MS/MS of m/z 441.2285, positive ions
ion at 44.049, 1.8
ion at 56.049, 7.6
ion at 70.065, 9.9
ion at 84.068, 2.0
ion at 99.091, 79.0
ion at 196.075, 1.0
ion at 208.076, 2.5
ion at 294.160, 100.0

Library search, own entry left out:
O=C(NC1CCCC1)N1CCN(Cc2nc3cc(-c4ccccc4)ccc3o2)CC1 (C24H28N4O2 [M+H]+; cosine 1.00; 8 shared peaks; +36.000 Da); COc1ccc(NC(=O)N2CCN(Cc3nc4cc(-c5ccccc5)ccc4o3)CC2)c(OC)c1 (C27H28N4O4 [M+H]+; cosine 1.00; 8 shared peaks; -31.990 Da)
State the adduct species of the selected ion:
[M+H]+
Molecular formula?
C27H28N4O2
Annotate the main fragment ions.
294.160 C18H20N3O+; 99.091 C5H11N2+; 70.065 C4H8N+
Structural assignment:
O=C(NCCc1ccccc1)N1CCN(Cc2nc3cc(-c4ccccc4)ccc3o2)CC1
Instrument:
Orbitrap ID-X
CE:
stepped or merged NCE 15/20/30/60
